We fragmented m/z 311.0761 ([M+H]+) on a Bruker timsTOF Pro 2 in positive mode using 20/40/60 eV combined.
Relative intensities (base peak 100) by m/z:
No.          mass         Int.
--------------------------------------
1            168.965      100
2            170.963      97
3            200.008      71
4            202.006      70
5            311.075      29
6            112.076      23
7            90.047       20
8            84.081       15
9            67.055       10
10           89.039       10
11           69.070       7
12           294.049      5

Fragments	200.008 C8H11BrN+, 168.965 C7H6Br+, 112.076 C6H10NO+
Formula	C14H19BrN2O
Rdbe	6
Groups	amide; primary amine; benzene ring; aryl bromide
Smiles	O=C(C1CCCC1N)N(C)Cc1ccccc1Br
